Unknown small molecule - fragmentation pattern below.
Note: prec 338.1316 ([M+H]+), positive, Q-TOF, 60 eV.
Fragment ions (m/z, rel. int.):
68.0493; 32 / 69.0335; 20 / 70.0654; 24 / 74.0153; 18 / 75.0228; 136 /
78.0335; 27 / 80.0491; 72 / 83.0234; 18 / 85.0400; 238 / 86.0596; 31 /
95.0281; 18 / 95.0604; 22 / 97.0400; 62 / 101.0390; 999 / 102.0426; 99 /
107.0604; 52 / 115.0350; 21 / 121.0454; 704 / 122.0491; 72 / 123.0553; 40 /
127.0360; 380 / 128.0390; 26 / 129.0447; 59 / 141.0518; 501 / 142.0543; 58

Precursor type [M+H]+; M(neutral) = 338.1316 - 1.0073 = 337.1243 Da.
Formula: C16H17F2N3O3, +1.6 ppm, RDBE 9 (one of 60 candidates at 10 ppm).
Sub-formulas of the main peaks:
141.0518 C8H7F2+, loss of C8H11N3O3
127.0360 C7H5F2+, loss of C9H13N3O3
121.0454 C8H6F+, loss of C8H12FN3O3
107.0604 C6H7N2+, loss of C10H11F2NO3
101.0390 C8H5+, loss of C8H13F2N3O3
97.0400 C4H5N2O+, loss of C12H13F2NO2
85.0400 C3H5N2O+, loss of C13H13F2NO2
80.0491 C5H6N+, loss of C11H12F2N2O3
75.0228 C6H3+, loss of C10H15F2N3O3
Interpreted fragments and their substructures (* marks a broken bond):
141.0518 *CCc1cc(F)ccc1F
127.0360 *Cc1cc(F)ccc1F
97.0400 *C(*)Oc1cn[nH]c1
85.0400 *Oc1cn[nH]c1
Structure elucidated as C1OCC(NC(=O)CCc2cc(F)ccc2F)C1Oc1cn[nH]c1; its formula is C16H17F2N3O3.
